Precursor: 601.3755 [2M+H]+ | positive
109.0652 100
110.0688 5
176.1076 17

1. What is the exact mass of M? 300.1838
2. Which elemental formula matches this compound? C18H24N2O2
3. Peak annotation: 176.1076 C11H14NO+; 109.0652 C7H9O+
4. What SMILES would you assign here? CCc1ccc(CNCc2cccc(NC(=O)C(C)C)c2)o1
5. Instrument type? Bruker timsTOF Pro 2
6. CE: 60 eV
7. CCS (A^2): 237.6
